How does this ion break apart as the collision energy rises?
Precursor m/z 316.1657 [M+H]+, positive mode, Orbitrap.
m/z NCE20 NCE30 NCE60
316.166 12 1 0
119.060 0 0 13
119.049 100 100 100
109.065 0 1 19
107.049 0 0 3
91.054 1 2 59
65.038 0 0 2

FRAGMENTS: 119.049 C8H7O+; 109.065 C7H9O+; 91.054 C7H7+
FORMULA: C17H21N3O3
SMILES: O=C1N(C)C(=O)N(C)C12CCN(C(=O)c1ccccc1C)CC2
